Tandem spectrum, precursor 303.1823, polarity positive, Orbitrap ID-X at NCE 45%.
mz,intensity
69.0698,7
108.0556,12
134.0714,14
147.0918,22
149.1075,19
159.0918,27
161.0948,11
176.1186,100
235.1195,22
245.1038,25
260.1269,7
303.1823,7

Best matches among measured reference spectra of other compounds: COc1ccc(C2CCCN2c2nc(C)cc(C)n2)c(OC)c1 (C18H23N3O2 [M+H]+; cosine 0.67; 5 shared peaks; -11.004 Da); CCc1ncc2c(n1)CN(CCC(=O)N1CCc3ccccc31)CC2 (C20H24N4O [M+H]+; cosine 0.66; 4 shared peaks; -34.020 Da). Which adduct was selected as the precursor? [M+H]+. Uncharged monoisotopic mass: 302.1743. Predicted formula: C16H22N4O2. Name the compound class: Carboxylic acids and derivatives / Amino acids, peptides, and analogues. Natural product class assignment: Alkaloids / Histidine alkaloids / Imidazole alkaloids. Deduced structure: O=C1NC(=Cc2nc[nH]c2C(C)(C)C=C)C(=O)NC1C(C)C. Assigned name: Aurantiamine. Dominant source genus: Penicillium.
